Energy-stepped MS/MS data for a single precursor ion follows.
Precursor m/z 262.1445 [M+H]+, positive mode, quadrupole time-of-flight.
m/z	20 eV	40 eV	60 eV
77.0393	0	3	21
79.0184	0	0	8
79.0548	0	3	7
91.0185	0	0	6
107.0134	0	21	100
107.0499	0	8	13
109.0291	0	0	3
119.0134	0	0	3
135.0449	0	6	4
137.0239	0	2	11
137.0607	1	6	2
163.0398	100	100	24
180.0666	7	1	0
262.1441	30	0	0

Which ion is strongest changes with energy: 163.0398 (C9H7O3+) at the low end, 107.0134 (C6H3O2+) at the high end.
FRAGMENTS	163.0398 C9H7O3+; 137.0239 C7H5O3+; 107.0499 C7H7O+; 107.0134 C6H3O2+; 77.0393 C6H5+
FORMULA	C15H19NO3
SMILES	c1(C(=O)NCC2(CC)CC2)cccc2c1OCCO2
